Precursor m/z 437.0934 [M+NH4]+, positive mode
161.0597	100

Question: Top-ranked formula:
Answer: C20H18ClNO5S
Question: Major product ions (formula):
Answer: 161.0597 C10H9O2+
Question: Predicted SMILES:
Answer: S(=O)(=O)(c1ccc(Cl)cc1)C1(C(=O)NCc2cc3cccc(OC)c3o2)CC1
Question: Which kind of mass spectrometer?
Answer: Orbitrap ID-X
Question: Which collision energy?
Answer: NCE 15
